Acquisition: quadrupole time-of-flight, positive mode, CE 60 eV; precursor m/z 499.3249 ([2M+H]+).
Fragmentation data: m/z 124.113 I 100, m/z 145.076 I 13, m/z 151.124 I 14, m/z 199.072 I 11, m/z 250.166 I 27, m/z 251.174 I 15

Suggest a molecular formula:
C12H19N5O
Which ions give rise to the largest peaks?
250.166 C12H20N5O+, 151.124 C9H15N2+, 124.113 C8H14N+
Best-matching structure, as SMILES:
O=C(NCc1c[nH]nn1)C12CCCCC1NCC2
